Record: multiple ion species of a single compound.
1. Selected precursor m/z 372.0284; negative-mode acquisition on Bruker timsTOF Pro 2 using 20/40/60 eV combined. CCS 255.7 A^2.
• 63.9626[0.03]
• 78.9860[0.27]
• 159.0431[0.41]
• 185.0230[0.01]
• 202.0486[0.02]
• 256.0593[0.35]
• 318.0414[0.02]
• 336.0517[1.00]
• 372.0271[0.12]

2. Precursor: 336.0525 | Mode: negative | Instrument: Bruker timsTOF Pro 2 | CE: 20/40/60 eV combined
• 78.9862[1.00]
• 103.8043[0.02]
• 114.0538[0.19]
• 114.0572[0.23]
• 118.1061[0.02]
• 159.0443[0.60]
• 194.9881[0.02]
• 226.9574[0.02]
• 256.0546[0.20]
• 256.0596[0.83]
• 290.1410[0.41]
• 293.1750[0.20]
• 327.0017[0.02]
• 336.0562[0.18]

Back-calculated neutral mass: 337.0590 from 372.0284 as [M+Cl]-, 337.0598 from 336.0525 as [M-H]-.
1. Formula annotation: C13H14F3NO4S
2. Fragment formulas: from the [M-H]- precursor, 256.0596 C12H9F3NO2-; 114.0572 C5H8NO2-; 78.9862 CH3O2S-
3. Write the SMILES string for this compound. O=C(Cc1ccc(C(F)(F)F)cc1)NC1CS(=O)(=O)CC1O
